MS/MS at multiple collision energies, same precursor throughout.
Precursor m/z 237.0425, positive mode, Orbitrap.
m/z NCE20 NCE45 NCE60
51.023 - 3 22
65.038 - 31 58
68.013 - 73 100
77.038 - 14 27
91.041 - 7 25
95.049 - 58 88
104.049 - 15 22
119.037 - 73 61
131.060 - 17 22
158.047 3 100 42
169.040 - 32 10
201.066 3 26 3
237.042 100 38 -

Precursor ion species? [M+H]+. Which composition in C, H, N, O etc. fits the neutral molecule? C11H9ClN2O2. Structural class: Diazines / Pyridazines and derivatives. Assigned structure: c1cccc(-n2nc(Cl)cc(OC)c2=O)c1. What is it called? 6-Chloro-4-methoxy-2-phenyl-3(2H)-pyridazinone.
